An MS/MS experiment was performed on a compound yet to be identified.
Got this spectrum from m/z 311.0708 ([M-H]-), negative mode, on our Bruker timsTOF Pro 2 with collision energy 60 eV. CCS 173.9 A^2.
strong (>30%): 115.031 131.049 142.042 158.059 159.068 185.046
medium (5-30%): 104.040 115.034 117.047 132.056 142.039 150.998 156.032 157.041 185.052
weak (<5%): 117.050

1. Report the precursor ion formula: C16H12ClN4O-
2. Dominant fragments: 150.998 C8H4ClO-
3. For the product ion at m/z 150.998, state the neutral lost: C8H8N4
4. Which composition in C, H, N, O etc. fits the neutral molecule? C16H13ClN4O
5. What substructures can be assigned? amide; benzene ring; aryl chloride
6. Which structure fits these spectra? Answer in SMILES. n1c[nH]c(-c2cccc(NC(=O)Cc3cccc(Cl)c3)c2)n1
